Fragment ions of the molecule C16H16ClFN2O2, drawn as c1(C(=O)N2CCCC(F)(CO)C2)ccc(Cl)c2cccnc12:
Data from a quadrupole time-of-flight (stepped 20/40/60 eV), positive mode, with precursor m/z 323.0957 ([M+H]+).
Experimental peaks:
mass/charge	Relative intensity
190.0062	1000
162.0116	442
323.0964	320
127.0424	136
126.0348	133
303.0897	56
273.0790	31
96.0814	23
Collision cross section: 168.2
